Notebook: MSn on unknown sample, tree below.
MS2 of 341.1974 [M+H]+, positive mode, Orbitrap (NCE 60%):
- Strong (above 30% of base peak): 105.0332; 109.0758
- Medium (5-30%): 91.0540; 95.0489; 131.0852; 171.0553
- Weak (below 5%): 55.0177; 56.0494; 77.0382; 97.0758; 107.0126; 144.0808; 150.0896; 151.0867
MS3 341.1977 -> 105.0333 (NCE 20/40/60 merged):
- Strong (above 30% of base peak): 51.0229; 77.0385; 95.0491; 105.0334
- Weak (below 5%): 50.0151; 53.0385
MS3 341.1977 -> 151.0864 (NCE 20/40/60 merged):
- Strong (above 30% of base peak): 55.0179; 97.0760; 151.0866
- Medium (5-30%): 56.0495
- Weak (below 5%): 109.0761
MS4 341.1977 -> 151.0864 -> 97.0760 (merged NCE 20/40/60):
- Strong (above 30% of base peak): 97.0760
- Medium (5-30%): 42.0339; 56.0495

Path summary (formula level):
C19H25N4O2+ -(C12H20N4O)-> C7H5O+
C19H25N4O2+ -(C11H14N2O)-> C8H11N2O+ -(C3H2O)-> C5H9N2+
Formula	C19H24N4O2
Smiles	Cc1c(CCC(=O)N2CCN(C(=O)c3ccccc3)CC2)cnn1C
